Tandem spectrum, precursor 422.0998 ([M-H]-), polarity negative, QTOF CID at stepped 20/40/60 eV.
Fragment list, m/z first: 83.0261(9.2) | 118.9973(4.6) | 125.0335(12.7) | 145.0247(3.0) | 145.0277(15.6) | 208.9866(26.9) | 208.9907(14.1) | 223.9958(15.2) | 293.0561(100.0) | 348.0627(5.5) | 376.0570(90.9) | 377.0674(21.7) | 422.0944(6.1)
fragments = 376.0570 C14H13F3N3O4S-; 145.0277 C7H4F3-
formula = C16H20F3N3O5S
groups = amide; sulfonamide; carbamate; benzene ring; piperazine; trifluoromethyl
smiles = CCOC(=O)NCC(=O)N1CCN(S(=O)(=O)c2cccc(C(F)(F)F)c2)CC1
